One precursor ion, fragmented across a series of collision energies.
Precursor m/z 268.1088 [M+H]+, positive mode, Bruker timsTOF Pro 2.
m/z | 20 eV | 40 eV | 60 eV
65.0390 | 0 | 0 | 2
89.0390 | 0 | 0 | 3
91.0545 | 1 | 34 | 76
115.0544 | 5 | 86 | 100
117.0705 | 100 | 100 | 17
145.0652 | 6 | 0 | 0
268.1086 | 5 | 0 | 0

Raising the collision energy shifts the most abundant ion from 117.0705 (C9H9+) to 115.0544 (C9H7+).
Note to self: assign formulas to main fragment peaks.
117.0705 C9H9+, 115.0544 C9H7+, 91.0545 C7H7+
Elemental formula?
C15H13N3O2
Annotation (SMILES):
Cc1ocnc1-c1noc(C2(c3ccccc3)CC2)n1
